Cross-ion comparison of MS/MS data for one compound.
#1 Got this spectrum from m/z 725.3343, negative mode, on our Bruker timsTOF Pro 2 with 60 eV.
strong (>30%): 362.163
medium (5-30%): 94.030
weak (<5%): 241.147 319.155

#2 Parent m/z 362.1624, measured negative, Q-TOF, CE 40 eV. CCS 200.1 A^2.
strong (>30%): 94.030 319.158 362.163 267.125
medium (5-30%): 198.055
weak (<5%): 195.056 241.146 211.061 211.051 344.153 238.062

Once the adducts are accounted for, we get 363.1708 from 725.3343 as [2M-H]-; 363.1697 from 362.1624 as [M-H]-.
formula	C20H21N5O2
fragments	from the [M-H]- precursor, 267.125 C15H15N4O-; 241.146 C14H17N4-; 198.055 C12H8NO2-; 195.056 C12H7N2O-; 94.030 C5H4NO-
smiles	O=C(Nc1ccc(-c2nnc3n2CCCCCC3)cc1)c1ccc(=O)[nH]c1
